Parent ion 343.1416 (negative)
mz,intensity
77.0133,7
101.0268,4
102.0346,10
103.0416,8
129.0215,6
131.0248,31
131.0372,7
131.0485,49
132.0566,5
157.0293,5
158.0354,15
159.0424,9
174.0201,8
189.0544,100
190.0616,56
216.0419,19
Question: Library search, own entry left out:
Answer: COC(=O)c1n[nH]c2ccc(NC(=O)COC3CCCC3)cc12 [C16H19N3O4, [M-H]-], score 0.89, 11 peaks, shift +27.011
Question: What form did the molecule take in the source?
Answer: [M-H]-
Question: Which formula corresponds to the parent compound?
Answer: C17H20N4O4
Question: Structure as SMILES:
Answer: COC(=O)c1n[nH]c2ccc(NC(=O)CN3CCCCCC3=O)cc12
Question: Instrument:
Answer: Bruker timsTOF Pro 2
Question: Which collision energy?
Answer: 60 eV
Question: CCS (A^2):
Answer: 260.7
